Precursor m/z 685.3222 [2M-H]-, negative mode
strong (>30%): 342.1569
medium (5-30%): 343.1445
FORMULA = C17H21N5O3
PRECURSOR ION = C34H41N10O6-
RDBE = 10
INSTRUMENT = Bruker timsTOF Pro 2
COLLISION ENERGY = 20 eV
CCS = 275.8
